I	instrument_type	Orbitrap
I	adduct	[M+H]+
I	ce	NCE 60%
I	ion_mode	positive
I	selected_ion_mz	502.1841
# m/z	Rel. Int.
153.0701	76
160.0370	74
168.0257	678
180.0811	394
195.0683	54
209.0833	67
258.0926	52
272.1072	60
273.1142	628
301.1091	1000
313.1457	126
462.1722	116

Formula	C28H22F3N5O
Smiles	Cc1ccc(C(=O)Nc2cccc(C(F)(F)F)c2)cc1-c1ccc2c(-c3cnn(C4CC4)c3)n[nH]c2c1
Name	FGFR1/DDR2 inhibitor 1
